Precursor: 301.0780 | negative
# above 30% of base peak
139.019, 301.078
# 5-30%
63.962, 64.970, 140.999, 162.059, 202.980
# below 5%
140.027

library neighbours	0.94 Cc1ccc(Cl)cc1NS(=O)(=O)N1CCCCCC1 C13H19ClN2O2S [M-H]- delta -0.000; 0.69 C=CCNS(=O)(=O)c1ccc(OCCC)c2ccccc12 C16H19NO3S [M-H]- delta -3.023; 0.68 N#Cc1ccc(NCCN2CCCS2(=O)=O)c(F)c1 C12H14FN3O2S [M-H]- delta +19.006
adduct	[M-H]-
neutral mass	302.0856
candidate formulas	C19H11FN2O (-0.9 ppm), C11H21ClFO4P (+0.9 ppm), C13H19ClN2O2S (-1.0 ppm), C10H22O6S2 (-1.7 ppm), C8H13F3N4O5 (+4.9 ppm); 28 CHNOPSFCl formulas within 5 ppm
formula	C13H19ClN2O2S
smiles	Cc1ccc(Cl)cc1NS(=O)(=O)N1CCC(C)CC1
instrument	Orbitrap ID-X, MSn scans merged into one pseudo-MS2
collision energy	stepped or merged NCE 20/40/45/60
